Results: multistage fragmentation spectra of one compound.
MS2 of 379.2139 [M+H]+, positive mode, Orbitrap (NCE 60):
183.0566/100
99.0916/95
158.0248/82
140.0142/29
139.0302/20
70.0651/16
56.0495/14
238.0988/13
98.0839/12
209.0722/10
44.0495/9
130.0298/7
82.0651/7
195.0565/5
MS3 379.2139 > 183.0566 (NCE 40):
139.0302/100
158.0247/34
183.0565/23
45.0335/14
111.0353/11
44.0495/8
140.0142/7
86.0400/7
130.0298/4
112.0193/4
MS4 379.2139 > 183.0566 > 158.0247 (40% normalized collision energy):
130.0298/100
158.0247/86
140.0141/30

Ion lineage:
C19H28FN4O3+ -(C11H20N2O)-> C8H8FN2O2+
1. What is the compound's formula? C19H27FN4O3
2. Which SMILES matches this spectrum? CC1CCC(NC(=O)CN2CCN(C(=O)c3cc(F)c[nH]c3=O)CC2)CC1
